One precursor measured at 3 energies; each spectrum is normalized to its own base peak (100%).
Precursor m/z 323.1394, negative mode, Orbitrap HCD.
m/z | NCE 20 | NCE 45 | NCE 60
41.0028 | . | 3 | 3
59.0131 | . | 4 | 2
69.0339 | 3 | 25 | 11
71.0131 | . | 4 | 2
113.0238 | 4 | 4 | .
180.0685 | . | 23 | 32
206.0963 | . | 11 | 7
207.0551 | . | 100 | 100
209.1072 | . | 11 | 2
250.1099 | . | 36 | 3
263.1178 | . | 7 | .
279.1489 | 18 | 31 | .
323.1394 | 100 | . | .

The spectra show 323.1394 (C19H19N2O3-) as the strongest signal at low energy, with 207.0551 (C13H7N2O-) taking its place at high energy.
In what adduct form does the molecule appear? [M-H]-. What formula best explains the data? C19H20N2O3. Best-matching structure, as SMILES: CCn1c2ccccc2c2cc(NC(=O)CCCC(=O)O)ccc21.
